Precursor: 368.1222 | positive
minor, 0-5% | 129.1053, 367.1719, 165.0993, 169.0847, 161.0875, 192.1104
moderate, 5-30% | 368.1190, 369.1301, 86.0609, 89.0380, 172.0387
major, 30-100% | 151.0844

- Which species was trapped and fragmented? [M+Na]+
- Molecule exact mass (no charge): 345.1325
- Which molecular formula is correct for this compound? C17H19N3O5
- Annotation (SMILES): CC(=O)NCCN(C(=O)c1ccc(-c2cnco2)cc1)C(C)C(=O)O
- Instrument: Bruker timsTOF Pro 2
- Which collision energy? stepped 20/40/60 eV
- Collision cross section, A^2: 192.4
